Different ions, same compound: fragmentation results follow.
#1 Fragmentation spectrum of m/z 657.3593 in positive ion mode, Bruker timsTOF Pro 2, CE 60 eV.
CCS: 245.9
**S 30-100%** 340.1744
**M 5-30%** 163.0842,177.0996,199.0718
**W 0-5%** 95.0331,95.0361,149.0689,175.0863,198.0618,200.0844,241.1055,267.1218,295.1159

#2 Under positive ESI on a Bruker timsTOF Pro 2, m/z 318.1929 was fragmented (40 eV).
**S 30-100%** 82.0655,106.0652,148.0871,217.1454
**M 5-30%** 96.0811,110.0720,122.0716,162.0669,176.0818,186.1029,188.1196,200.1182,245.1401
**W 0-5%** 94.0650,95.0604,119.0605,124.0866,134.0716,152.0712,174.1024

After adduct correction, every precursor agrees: 317.1850 from 657.3593 as [2M+Na]+, 317.1856 from 318.1929 as [M+H]+.
formula	C16H23N5O2
fragments	from the [M+H]+ precursor, 217.1454 C12H17N4+, 188.1196 C11H14N3+, 148.0871 C8H10N3+, 106.0652 C7H8N+, 82.0655 C5H8N+
smiles	Cc1c(-c2cc(CN3CCCC3C(=O)N(C)C)on2)cnn1C
name	1-{[3-(1,5-dimethyl-1H-pyrazol-4-yl)-1,2-oxazol-5-yl]methyl}-N,N-dimethylpyrrolidine-2-carboxamide
